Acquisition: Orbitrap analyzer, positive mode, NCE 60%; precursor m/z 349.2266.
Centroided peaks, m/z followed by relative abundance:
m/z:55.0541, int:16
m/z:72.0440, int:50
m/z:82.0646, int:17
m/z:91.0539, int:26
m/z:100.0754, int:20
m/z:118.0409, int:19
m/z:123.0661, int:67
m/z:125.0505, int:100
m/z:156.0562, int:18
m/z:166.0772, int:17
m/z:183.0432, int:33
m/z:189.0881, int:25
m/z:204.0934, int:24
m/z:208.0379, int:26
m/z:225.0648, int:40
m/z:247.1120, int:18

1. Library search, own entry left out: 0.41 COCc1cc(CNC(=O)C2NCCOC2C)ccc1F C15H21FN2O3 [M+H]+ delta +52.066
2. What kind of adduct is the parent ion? [M+H]+
3. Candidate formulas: C13H26F2N8O (-1.3 ppm), C18H28F4N2 (+1.3 ppm), C23H28N2O (-2.4 ppm), C17H33ClN2O3 (+3.9 ppm), C10H27F3N8O2 (-4.5 ppm); 10 CHNOPSFCl formulas within 5 ppm
4. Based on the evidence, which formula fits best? C23H28N2O
